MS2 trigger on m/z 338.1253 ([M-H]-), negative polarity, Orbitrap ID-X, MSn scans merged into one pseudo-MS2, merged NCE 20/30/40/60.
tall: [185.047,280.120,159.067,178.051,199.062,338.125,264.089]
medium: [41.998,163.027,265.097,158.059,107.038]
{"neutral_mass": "339.1331", "formula": "C17H17N5O3", "diagnostic_ions": "41.998 = cyanate", "groups": "amide; methoxy; benzene ring; pyridine", "smiles": "COc1cn(CC(=O)Nc2cccc(-c3ncn[nH]3)c2)c(C)cc1=O"}
